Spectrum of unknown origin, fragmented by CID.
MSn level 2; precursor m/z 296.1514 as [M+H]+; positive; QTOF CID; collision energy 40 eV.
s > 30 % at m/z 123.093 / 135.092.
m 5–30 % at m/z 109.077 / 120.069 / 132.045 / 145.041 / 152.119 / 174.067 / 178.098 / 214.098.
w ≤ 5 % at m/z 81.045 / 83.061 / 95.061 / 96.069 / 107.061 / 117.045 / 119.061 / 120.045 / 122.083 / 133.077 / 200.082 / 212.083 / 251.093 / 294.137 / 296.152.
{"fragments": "174.067 C9H8N3O+; 135.092 C8H11N2+; 123.093 C7H11N2+", "formula": "C16H17N5O", "groups": "aniline nitrogen, benzene ring, pyrrolidine, imidazole, pyrimidine", "smiles": "Cn1ccnc1C1CCN(c2nc3ccccc3c(=O)[nH]2)C1"}
